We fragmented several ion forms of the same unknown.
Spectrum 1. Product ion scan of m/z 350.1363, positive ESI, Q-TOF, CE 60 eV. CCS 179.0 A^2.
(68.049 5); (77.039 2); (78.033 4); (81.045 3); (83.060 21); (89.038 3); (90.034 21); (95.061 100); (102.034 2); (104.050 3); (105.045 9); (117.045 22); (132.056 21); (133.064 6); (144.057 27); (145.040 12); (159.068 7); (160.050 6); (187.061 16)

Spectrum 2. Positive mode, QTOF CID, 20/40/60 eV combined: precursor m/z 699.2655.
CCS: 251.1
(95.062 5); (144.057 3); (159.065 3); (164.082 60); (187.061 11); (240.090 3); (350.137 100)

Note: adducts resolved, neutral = 349.1290 from 350.1363 as [M+H]+, 349.1291 from 699.2655 as [2M+H]+.
1. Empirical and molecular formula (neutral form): C17H15N7O2
2. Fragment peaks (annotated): from the [2M+H]+ precursor, 350.137 C17H16N7O2+, 187.061 C9H7N4O+, 164.082 C8H10N3O+, 144.057 C8H6N3+, 95.062 C5H7N2+
3. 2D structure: c1c(C(=O)Nc2cccc(-c3nnc[nH]3)c2)noc1Cn1cc(C)cn1
